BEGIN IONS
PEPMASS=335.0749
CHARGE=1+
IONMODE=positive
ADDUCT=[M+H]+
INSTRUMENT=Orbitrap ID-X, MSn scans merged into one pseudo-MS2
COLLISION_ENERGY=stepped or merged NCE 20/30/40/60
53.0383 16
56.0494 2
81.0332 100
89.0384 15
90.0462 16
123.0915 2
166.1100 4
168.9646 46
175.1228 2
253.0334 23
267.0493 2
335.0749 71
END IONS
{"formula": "C16H19BrN2O", "fragments": "253.0334 C11H14BrN2+, 168.9646 C7H6Br+, 166.1100 C9H14N2O+, 90.0462 C7H6+, 89.0384 C7H5+, 81.0332 C5H5O+, 53.0383 C4H5+", "rdbe": "8", "groups": "tertiary amine, benzene ring, piperazine, furan, aryl bromide", "smiles": "Brc1ccccc1CN1CCN(Cc2ccco2)CC1"}
